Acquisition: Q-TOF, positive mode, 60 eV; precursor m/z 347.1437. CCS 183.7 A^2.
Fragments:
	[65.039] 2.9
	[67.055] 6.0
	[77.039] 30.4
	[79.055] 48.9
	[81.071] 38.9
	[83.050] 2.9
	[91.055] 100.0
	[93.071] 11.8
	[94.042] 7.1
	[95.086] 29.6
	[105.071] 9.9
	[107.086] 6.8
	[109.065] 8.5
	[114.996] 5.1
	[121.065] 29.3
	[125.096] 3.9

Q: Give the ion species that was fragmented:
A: [M+H]+
Q: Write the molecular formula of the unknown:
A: C18H22N2O3S
Q: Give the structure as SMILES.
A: COc1ccccc1Cc1nnc(SCC23CCCC2CCO3)o1
